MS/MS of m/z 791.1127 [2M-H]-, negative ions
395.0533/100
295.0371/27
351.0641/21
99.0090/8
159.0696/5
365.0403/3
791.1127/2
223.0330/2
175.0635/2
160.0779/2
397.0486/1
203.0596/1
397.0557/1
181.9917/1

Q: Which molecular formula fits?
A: C17H14F2N2O5S
Q: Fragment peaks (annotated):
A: 99.0090 C4H3O3-
Q: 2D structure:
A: O=C(O)C1CC(=O)N(c2ccc(S(=O)(=O)Nc3c(F)cccc3F)cc2)C1
Q: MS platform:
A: Bruker timsTOF Pro 2
Q: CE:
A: 20/40/60 eV combined
Q: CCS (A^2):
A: 252.1
